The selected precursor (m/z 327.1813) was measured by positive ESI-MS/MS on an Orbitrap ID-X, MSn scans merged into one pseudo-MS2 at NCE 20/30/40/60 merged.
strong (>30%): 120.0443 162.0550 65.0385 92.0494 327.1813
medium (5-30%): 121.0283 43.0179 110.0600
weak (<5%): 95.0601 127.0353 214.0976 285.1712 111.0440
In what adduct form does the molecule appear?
[M+H]+
So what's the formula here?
C18H22N4O2
SMILES:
c1cc(NC(C)=O)ccc1C(=O)N1CCCC(c2cnn(C)c2)C1
